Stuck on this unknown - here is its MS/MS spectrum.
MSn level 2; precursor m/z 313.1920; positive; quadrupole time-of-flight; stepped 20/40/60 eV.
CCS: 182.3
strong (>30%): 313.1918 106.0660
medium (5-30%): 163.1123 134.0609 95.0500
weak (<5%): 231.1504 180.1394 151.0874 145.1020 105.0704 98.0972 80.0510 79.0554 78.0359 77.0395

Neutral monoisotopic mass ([M+H]+): 313.1920 - 1.0073 = 312.1847 Da
There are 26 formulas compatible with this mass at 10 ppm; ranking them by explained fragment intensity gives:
C12H21FN8O +8.0 ppm, 100%
C16H25FN2O3 -0.6 ppm, 98%
C19H24N2O2 +3.0 ppm, 98%
C16H28N2O2S -7.8 ppm, 96%
C14H25ClN6 +5.8 ppm, 93%
Equal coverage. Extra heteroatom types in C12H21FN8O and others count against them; C19H24N2O2 stands (+3.0 ppm, RDBE 9).
Sub-formulas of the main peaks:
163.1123 C11H15O+, loss of C8H10N2O
134.0609 C8H8NO+, loss of C11H17NO
106.0660 C7H8N+, loss of C12H17NO2
98.0972 C6H12N+, loss of C13H13NO2
95.0500 C6H7O+, loss of C13H18N2O
Likely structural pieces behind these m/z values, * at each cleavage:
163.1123 *CCC(C)CC(*)c1ccc(C)o1
134.0609 *C(=O)CCc1ccncc1
106.0660 *CCc1ccncc1
98.0972 *C1CC(C)CCN1*
Which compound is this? 1-[4-methyl-2-(5-methylfuran-2-yl)piperidin-1-yl]-3-(pyridin-4-yl)propan-1-one, C19H24N2O2, SMILES Cc1ccc(C2CC(C)CCN2C(=O)CCc2ccncc2)o1.
